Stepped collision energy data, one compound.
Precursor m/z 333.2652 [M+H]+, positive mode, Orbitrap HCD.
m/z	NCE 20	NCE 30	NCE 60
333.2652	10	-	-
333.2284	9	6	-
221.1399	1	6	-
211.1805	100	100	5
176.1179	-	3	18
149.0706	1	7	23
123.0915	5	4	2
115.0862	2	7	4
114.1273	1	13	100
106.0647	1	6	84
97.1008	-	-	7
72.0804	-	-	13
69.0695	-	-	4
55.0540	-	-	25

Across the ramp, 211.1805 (C12H23N2O+) is the base peak at the low end and 114.1273 (C7H16N+) at the high end.
- Product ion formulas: 211.1805 C12H23N2O+; 176.1179 C10H14N3+; 149.0706 C8H9N2O+; 114.1273 C7H16N+; 106.0647 C7H8N+; 72.0804 C4H10N+; 55.0540 C4H7+
- Based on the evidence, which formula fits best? C19H32N4O
- Proposed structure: c1cccnc1CCNC(=O)NCC(C)(C)N1CC(C)CC(C)C1
